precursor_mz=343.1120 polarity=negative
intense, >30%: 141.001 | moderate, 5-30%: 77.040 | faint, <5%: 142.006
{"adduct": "[M-H]-", "neutral_mass": "344.1195", "candidate_formulas": "C18H20N2O3S (-0.5 ppm), C12H19F3N2O6 (-0.7 ppm), C15H30Cl2S2 (+7.8 ppm); 81 CHNOPSFCl formulas within 10 ppm", "formula": "C18H20N2O3S", "smiles": "O=C(Nc1ccccc1CS(=O)(=O)c1ccccc1)C1CCNC1", "name": "N-{2-[(benzenesulfonyl)methyl]phenyl}pyrrolidine-3-carboxamide", "instrument": "Bruker timsTOF Pro 2", "collision_energy": "40 eV", "ccs": "183.8"}
